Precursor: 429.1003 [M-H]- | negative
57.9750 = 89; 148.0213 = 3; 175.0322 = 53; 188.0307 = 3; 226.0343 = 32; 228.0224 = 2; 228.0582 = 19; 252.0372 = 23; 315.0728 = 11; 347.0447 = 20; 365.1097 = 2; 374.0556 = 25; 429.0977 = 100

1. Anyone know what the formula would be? C21H17F3N4OS
2. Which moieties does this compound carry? amide, benzene ring, imidazole, trifluoromethyl
3. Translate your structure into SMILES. c1(-c2ccccc2)nc2sc(CC)nn2c1CNC(=O)c1ccc(C(F)(F)F)cc1
4. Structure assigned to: N-({2-ETHYL-6-PHENYLIMIDAZO[2,1-B][1,3,4]THIADIAZOL-5-YL}METHYL)-4-(TRIFLUOROMETHYL)BENZAMIDE
5. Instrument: Orbitrap ID-X
6. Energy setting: 20% (normalized)
